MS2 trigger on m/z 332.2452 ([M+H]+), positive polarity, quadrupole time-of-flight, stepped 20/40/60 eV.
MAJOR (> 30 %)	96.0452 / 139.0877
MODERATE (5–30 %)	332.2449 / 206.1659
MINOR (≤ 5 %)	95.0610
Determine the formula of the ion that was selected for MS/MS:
C18H30N5O+
Give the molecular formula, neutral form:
C18H29N5O
Determine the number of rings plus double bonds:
7
Notes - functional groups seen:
tertiary amine; piperidine; pyrazole
Q: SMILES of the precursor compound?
CCN1CCCC(CN(C)Cc2ncc(C)o2)C1c1cnn(C)c1
